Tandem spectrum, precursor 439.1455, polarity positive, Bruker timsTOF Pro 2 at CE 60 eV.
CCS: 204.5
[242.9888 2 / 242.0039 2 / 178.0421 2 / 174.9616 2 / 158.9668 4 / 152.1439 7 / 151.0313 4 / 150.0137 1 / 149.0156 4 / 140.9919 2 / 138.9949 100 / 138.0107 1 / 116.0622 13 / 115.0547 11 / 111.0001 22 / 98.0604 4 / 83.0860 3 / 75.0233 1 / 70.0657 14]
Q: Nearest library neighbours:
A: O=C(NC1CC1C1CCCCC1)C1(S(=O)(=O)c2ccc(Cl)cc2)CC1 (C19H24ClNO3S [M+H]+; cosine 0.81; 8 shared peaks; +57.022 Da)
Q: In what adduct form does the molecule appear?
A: [M+H]+
Q: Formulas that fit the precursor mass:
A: C21H27ClN2O4S (+0.5 ppm), C15H22F3N6O4P (-2.3 ppm), C22H22N4O4S (+4.7 ppm), C19H20F2N4O6 (+7.2 ppm), C24H21ClF2N4 (-9.3 ppm); 258 CHNOPSFCl formulas within 10 ppm
Q: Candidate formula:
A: C21H27ClN2O4S
Q: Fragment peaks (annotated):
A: 158.9668 C6H4ClOS+, 152.1439 C10H18N+, 111.0001 C6H4Cl+, 98.0604 C5H8NO+, 70.0657 C4H8N+
Q: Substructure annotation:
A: amide; lactam; sulfone; benzene ring; aryl chloride
Q: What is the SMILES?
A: S(=O)(=O)(c1ccc(Cl)cc1)C1(C(=O)NC2CCCN(C3CCCCC3)C2=O)CC1
Q: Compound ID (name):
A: 1-(4-chlorobenzenesulfonyl)-N-(1-cyclohexyl-2-oxopiperidin-3-yl)cyclopropane-1-carboxamide
